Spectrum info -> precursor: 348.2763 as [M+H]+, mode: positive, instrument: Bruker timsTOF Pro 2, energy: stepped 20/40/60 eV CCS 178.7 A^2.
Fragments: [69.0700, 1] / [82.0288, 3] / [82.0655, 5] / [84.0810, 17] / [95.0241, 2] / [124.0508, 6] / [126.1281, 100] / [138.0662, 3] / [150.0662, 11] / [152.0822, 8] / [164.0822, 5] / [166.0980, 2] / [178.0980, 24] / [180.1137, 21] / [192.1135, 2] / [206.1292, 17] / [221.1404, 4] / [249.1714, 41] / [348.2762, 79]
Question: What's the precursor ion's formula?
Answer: C19H34N5O+
Question: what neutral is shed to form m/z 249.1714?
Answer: C6H13N
Question: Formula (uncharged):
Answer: C19H33N5O
Question: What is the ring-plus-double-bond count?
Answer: 6
Question: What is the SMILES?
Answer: CCOc1ccnc(N2CCCN(CCN3CCC(C)CC3)CC2)n1
